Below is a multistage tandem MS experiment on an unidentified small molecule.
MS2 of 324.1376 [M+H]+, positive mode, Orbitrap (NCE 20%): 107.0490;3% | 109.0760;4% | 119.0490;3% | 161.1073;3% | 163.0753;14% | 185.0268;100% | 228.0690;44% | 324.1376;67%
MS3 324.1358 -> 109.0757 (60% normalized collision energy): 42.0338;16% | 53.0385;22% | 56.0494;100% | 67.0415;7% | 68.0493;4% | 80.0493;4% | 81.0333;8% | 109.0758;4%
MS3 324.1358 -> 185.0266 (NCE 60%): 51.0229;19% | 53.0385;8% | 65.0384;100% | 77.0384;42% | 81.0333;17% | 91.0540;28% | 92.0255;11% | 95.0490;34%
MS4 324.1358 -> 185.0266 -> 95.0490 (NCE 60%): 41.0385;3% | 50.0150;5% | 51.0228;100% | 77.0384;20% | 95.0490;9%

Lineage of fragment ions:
C15H22N3O3S+ -(C9H13NO3S)-> C6H9N2+
C15H22N3O3S+ -(C7H13N3)-> C8H9O3S+ -(C2H2O2S)-> C6H7O+
1. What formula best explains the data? C15H21N3O3S
2. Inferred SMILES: CCOc1ccc(S(=O)(=O)N(C)Cc2cnn(C)c2C)cc1
